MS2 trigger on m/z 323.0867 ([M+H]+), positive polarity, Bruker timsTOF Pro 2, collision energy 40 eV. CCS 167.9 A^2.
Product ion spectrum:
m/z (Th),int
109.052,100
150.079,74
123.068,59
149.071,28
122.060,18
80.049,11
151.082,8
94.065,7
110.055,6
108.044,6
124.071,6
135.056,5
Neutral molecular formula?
C15H15FN2O3S
Structure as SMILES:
Cc1ccc(F)c(S(=O)(=O)N2CCOc3nc(C)ccc32)c1
